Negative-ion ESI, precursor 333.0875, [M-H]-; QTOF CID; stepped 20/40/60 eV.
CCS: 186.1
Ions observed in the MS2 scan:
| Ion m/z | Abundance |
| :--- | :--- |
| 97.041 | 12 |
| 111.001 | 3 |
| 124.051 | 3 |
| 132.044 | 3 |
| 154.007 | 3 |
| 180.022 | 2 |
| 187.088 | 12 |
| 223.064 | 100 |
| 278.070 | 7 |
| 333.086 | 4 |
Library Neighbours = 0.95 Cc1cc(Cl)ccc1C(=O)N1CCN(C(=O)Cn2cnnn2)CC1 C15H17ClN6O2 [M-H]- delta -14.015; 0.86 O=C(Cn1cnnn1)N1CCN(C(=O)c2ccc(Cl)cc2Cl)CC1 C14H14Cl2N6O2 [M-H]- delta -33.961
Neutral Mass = 334.0945
Formula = C14H15ClN6O2
Fragments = 223.064 C11H12ClN2O-; 187.088 C11H11N2O-; 111.001 C6H4Cl-
Smiles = O=C(Cn1cnnn1)N1CCN(C(=O)c2cccc(Cl)c2)CC1
